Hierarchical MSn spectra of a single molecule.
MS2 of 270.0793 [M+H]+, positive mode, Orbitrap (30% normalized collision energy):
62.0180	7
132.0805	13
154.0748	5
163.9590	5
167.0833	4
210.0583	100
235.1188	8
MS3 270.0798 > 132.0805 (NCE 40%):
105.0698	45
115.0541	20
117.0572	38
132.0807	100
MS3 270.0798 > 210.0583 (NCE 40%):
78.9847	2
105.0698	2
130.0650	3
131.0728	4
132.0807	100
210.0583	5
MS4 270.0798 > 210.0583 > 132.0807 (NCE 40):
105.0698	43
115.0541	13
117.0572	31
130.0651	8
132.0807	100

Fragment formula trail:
C12H16NO4S+ -(C3H6O4S)-> C9H10N+
C12H16NO4S+ -(C2H4O2)-> C10H12NO2S+ -(CH2O2S)-> C9H10N+
{"formula": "C12H15NO4S", "smiles": "CS(=O)(=O)N1CCc2ccccc2C1CC(=O)O"}
